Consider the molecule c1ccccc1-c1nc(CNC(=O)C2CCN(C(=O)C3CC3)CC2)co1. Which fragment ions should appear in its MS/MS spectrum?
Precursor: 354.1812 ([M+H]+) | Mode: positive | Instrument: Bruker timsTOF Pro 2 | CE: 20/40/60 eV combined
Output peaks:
(69.034 6) C4H5O+; (77.039 4) C6H5+; (84.081 29) C5H10N+; (94.066 5) C6H8N+; (103.055 42); (105.034 3) C7H5O+; (110.061 2) C6H8NO+; (112.076 91) C6H10NO+; (130.066 13) C9H8N+; (152.107 12) C9H14NO+; (158.061 30) C10H8NO+; (175.087 12) C10H11N2O+; (180.102 29) C10H14NO2+; (286.155 10) C16H20N3O2+; (354.182 100) C20H24N3O3+
